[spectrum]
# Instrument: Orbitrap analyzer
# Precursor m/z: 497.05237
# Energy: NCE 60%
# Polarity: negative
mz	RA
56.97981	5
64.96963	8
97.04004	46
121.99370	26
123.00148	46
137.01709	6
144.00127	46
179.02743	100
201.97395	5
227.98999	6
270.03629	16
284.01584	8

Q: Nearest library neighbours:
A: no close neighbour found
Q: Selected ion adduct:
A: [M-H]-
Q: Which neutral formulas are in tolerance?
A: C20H20ClFN4O4S2 (-0.4 ppm), C25H16F2O7S (+2.3 ppm), C26H15N2O7P (-4.1 ppm), C17H19Cl2F3N6O2S (-4.6 ppm); 296 CHNOPSFCl formulas within 5 ppm
Q: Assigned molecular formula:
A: C20H20ClFN4O4S2
Q: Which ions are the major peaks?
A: 284.01584 C12H11ClNO3S-, 179.02743 C10H8ClO-, 97.04004 C4H5N2O-, 64.96963 HO2S-
Q: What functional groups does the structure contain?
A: amide; sulfonamide; benzene ring; piperidine; thiophene; aryl fluoride; aryl chloride
Q: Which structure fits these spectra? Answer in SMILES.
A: CCc1nc(-c2csc(S(=O)(=O)N3CCCC(C(=O)Nc4ccc(F)c(Cl)c4)C3)c2)no1
